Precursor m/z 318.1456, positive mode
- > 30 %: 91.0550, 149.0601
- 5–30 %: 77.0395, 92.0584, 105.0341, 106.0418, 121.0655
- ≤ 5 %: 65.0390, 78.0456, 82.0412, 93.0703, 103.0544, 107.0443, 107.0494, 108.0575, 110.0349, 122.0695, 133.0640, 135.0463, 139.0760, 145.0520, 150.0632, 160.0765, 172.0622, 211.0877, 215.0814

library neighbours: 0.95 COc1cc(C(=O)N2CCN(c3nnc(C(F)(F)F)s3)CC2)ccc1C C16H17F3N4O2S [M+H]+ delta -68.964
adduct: [M+H]+
candidate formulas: C9H16F5N7 (-1.3 ppm), C16H19N3O4 (+2.4 ppm), C14H24FN3S2 (-3.9 ppm), C12H25ClFNO5 (-7.0 ppm), C10H24ClN3O6 (+9.3 ppm); 41 CHNOPSFCl formulas within 10 ppm
formula: C16H19N3O4
fragments: 149.0601 C9H9O2+; 121.0655 C8H9O+; 91.0550 C7H7+
smiles: COc1cc(C(=O)Nc2cnn(C(C)(C)C(=O)O)c2)ccc1C
instrument: Bruker timsTOF Pro 2
collision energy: 60 eV
ccs: 184.5
